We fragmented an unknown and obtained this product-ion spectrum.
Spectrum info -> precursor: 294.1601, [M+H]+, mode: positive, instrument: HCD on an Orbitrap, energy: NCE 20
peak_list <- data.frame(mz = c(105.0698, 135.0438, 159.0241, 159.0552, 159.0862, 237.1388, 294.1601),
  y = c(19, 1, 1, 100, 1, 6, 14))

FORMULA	C18H19N3O
SMILES	Cc1cccc(CN(C)C(=O)c2cnn3ccc(C)cc23)c1
